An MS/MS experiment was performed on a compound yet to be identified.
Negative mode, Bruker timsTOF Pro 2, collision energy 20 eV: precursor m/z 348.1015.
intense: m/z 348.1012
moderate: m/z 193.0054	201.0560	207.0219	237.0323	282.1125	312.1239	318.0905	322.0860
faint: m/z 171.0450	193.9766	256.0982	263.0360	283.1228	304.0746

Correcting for [M-H]-, the parent compound comes out at 348.1015 + 1.0073 = 349.1088 Da.
Neutral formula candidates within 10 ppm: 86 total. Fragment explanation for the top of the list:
C11H20ClN7O2S 0.0 ppm, 93%
C10H22Cl2FN5O3 +1.2 ppm, 92%
C9H22ClFN5O4P +1.7 ppm, 92%
C18H20ClNO4 +2.0 ppm, 98%
C10H24ClN3O6S +3.8 ppm, 97%
best_formula=C18H20ClNO4 ppm_error=+2.0 rdbe=9
Diagnostic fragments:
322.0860 C16H17ClNO4-, loss of acetylene (C2H2)
318.0905 C17H17ClNO3-, loss of formaldehyde (CH2O)
312.1239 C18H18NO4-, loss of hydrogen chloride (ClH)
282.1125 C17H16NO3-, loss of CH3ClO
256.0982 C15H14NO3-, loss of C3H5ClO
237.0323 C12H10ClO3-, loss of C6H9NO
193.0054 C10H6ClO2-, loss of C8H13NO2
Parts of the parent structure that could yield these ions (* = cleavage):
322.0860 *C(NC(=O)c1cc(Cl)c2c(c1)OCCCO2)C1CCOCC1
312.1239 *c1cc(C(=O)NC(C#C)C2CCOCC2)cc2c1OCCCO2
All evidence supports C18H20ClNO4 with the connectivity C#CC(NC(=O)c1cc(Cl)c2c(c1)OCCCO2)C1CCOCC1.
